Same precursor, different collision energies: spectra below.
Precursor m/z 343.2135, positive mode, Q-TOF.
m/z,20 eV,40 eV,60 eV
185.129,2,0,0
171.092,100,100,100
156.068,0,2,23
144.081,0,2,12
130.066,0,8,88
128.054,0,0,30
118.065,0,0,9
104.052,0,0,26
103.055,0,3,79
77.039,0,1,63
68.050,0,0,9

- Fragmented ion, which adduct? [M+H]+
- Which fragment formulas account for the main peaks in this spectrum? 171.092 C11H11N2+; 156.068 C10H8N2+; 77.039 C6H5+
- What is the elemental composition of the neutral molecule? C19H26N4O2
- Predicted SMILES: CNC(=O)C1(COC)CCCN1Cc1cn(-c2ccccc2)nc1C
